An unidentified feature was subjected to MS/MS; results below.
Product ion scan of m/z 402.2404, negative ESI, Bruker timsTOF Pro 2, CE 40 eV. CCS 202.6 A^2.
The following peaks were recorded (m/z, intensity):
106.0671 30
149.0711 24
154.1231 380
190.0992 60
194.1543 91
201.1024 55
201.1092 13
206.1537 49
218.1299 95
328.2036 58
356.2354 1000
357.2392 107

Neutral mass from [M+HCOO]-: 402.2404 - 44.9982 = 357.2422 Da.
Formula: C21H31N3O2, +1.6 ppm, RDBE 8 (one of 23 candidates at 10 ppm).
Fragments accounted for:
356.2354 C21H30N3O2-, loss of formic acid from the adduct (CH2O2)
328.2036 C19H26N3O2-, loss of C3H6O2 (methyl acetate or propionic acid)
218.1299 C12H16N3O-, loss of C10H16O3
201.1024 C12H13N2O-, loss of C10H19NO3
194.1543 C12H20NO-, loss of C10H12N2O3
190.0992 C10H12N3O-, loss of C12H20O3
154.1231 C9H16NO-, loss of C13H16N2O3
Correct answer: CCc1cncc(C(=O)N2CCC(NC(=O)CC3CCCC(C)C3)C2)c1 with formula C21H31N3O2
